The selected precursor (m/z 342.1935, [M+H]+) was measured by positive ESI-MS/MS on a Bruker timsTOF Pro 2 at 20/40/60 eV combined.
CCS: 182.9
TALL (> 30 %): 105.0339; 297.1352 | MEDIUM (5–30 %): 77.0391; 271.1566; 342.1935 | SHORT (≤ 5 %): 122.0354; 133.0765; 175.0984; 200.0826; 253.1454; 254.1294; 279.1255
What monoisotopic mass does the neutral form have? 341.1852. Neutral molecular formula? C18H23N5O2. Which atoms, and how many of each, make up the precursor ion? C18H24N5O2+. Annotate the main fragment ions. 297.1352 C16H17N4O2+; 271.1566 C15H19N4O+; 122.0354 C5H4N3O+; 105.0339 C7H5O+; 77.0391 C6H5+. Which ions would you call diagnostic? 105.0339 = benzoyl, 77.0391 = phenyl. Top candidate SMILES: CCNC(=O)N1CCCC(c2n[nH]cc2NC(=O)c2ccccc2)C1.
